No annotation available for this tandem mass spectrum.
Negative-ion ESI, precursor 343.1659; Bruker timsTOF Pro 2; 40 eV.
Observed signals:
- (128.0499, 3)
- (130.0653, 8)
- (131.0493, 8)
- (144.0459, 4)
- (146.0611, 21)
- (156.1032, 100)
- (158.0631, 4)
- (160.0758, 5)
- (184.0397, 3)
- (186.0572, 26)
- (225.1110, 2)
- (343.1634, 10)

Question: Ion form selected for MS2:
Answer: [M-H]-
Question: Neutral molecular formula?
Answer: C19H24N2O4
Question: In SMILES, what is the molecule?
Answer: O=C(O)CCC1CCN(C(=O)CN2C(=O)CCc3ccccc32)CC1
